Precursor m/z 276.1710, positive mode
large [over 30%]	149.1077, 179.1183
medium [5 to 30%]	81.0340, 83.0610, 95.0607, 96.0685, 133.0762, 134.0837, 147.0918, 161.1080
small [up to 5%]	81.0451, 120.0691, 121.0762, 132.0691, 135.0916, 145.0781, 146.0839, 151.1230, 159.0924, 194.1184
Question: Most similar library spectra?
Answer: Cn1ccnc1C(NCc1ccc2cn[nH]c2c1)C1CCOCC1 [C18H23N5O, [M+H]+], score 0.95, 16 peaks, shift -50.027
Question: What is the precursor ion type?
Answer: [M+H]+
Question: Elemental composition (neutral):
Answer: C15H21N3O2
Question: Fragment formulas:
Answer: 179.1183 C10H15N2O+, 149.1077 C9H13N2+, 147.0918 C9H11N2+, 83.0610 C4H7N2+, 81.0340 C5H5O+
Question: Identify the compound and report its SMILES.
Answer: Cn1ccnc1C(NCc1ccco1)C1CCOCC1
Question: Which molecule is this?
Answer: [(furan-2-yl)methyl][(1-methyl-1H-imidazol-2-yl)(oxan-4-yl)methyl]amine
Question: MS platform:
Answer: Bruker timsTOF Pro 2
Question: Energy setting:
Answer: stepped 20/40/60 eV
Question: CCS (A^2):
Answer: 161.6
